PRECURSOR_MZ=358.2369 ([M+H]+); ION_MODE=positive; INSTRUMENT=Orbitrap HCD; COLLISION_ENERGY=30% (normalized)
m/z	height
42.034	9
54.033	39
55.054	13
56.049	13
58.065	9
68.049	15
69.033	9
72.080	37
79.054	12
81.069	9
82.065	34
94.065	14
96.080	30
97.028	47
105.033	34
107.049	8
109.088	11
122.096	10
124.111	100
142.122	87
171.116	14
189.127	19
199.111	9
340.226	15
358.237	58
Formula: C22H31NO3
Class: Benzene and substituted derivatives
Smiles: CCN(CC)CC#CCOC(=O)C(O)(c1ccccc1)C1CCCCC1
Name: oxybutynin
